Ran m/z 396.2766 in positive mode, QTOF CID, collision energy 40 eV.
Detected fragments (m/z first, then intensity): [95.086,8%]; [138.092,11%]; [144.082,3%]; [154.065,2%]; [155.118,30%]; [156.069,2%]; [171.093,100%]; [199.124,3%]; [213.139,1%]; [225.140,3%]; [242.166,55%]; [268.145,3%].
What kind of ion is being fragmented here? [M+H]+
Assigned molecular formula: C23H33N5O
Structure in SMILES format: CC1(C)Cc2c(cnn2-c2ccccc2)CN(C(=O)NCCC2CCC(N)C2)C1
